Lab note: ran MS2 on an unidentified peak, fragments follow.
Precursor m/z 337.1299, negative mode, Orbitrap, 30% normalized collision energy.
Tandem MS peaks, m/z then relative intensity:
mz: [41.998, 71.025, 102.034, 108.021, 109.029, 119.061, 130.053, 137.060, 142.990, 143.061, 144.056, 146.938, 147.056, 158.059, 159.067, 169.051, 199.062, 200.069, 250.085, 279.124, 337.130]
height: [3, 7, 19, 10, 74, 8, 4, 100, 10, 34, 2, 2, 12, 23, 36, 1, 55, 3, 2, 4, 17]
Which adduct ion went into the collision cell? [M-H]-. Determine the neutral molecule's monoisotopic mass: 338.1379. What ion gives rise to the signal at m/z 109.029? C6H5O2-. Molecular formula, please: C18H18N4O3. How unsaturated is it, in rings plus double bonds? 12. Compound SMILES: CCOc1ccccc1OCC(=O)NN=C1N=C(N)c2ccccc21.
